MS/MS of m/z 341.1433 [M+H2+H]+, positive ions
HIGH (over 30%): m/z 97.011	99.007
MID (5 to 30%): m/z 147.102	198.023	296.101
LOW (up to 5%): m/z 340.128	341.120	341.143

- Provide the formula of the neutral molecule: C18H18N4OS
- Which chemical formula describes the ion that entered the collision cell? C18H21N4OS+
- Detected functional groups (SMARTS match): amide, benzene ring, thiophene
- Structure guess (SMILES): CC1c2ccccc2CCN1C(=O)c1cn(Cc2cccs2)nn1
- Instrument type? Bruker timsTOF Pro 2
- Collision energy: 20 eV
- CCS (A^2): 175.9
